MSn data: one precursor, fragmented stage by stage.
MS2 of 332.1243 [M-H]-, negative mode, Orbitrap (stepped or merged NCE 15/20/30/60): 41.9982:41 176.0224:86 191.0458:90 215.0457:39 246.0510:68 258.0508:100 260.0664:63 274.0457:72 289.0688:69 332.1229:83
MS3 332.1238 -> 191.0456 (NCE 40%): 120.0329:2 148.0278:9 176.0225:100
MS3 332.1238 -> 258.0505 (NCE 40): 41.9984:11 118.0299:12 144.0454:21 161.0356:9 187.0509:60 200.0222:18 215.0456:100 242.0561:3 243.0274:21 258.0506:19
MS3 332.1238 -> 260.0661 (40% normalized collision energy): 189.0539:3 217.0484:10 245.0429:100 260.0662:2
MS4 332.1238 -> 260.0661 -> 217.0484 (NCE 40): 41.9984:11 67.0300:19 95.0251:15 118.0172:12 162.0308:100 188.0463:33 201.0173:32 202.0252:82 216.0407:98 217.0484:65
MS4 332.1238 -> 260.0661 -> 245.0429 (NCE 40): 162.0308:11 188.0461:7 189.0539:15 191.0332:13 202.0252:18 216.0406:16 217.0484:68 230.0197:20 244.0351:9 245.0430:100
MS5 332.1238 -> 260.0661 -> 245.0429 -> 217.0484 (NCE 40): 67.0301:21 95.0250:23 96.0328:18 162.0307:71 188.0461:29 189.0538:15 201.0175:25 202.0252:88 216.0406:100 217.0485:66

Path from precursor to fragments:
C16H18N3O5- -(C7H11NO2)-> C9H7N2O3-
C16H18N3O5- -(C4H10O)-> C12H8N3O4-
C16H18N3O5- -(C4H8O)-> C12H10N3O4- -(C2H3O)-> C10H7N3O3-
C16H18N3O5- -(C4H8O)-> C12H10N3O4- -(CH3)-> C11H7N3O4- -(CO)-> C10H7N3O3-
formula: C16H19N3O5
class: Organoheterocyclic compounds > Diazines > Pyrimidines and pyrimidine derivatives
smiles: COC1=Cc2c(nc3n(c2=O)C(C)C(=O)NC3(O)C(C)C)OC=C1
